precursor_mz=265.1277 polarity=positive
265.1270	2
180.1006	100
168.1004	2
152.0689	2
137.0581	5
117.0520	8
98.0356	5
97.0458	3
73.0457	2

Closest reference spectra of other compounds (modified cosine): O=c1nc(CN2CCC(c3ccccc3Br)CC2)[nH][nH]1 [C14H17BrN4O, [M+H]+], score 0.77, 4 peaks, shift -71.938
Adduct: [M+H]+
Calc. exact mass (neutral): 264.1198
Identify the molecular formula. C10H15F3N4O
Annotate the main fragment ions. 180.1006 C8H13F3N+; 137.0581 C6H8F3+; 117.0520 C6H7F2+; 98.0356 C3H4N3O+
Molecular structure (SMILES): O=c1nc(CN2CCCC(CC(F)(F)F)C2)[nH][nH]1
Instrument: Bruker timsTOF Pro 2
Collision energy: 40 eV
Collision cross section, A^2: 155.4
